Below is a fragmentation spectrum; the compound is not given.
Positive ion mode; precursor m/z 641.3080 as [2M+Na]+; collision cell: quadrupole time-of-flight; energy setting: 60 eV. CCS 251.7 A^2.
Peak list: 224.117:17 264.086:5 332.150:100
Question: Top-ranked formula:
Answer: C17H19N5O
Question: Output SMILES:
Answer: O=C(Cn1cccn1)Nc1nc2ccccc2n1C1CCCC1
